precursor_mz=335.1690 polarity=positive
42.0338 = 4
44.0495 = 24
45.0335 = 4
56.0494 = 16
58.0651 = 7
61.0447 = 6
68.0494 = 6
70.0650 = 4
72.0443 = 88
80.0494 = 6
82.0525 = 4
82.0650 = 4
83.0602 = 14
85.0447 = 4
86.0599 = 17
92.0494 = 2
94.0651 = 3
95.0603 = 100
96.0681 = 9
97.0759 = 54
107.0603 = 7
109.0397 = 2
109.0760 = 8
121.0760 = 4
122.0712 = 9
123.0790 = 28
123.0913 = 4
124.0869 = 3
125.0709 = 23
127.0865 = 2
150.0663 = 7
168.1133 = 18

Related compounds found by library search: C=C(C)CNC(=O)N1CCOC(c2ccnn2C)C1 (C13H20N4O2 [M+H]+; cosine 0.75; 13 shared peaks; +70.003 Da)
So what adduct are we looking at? [M+H]+
Which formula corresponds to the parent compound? C14H21F3N4O2
Which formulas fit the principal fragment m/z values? 97.0759 C5H9N2+, 95.0603 C5H7N2+, 72.0443 C3H6NO+
Give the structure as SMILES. CC(C)C(NC(=O)N1CCOC(c2ccnn2C)C1)C(F)(F)F
MS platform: Orbitrap ID-X
Which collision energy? 60% (normalized)
